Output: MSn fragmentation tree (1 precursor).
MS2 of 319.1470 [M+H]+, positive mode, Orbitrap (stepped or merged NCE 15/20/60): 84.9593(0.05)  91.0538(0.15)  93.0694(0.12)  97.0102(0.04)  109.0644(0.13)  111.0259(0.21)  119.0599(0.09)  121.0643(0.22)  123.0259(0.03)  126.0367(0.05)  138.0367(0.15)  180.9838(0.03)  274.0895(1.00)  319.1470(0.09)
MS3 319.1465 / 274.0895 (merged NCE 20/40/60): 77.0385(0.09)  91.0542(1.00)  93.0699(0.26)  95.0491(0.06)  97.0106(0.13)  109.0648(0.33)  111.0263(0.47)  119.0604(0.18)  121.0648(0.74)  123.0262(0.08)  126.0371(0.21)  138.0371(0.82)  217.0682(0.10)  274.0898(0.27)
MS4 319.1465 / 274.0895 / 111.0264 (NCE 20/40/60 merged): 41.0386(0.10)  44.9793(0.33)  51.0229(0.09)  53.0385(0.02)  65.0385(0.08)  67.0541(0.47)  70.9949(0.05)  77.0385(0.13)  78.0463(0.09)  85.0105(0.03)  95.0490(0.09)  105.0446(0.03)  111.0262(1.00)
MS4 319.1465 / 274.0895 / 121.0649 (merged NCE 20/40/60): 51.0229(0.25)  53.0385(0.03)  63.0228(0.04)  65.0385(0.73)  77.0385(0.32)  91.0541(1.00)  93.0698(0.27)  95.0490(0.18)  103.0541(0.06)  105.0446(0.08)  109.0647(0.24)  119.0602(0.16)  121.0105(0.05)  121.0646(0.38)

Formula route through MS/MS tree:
C17H23N2O2S+, minus C2H7N gives C15H16NO2S+, minus C9H9NO2 gives C6H7S+
C17H23N2O2S+, minus C2H7N gives C15H16NO2S+, minus C7H7NOS gives C8H9O+
{"formula": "C17H22N2O2S", "smiles": "Cc1ccccc1OCC(=O)NCC(c1cccs1)N(C)C"}
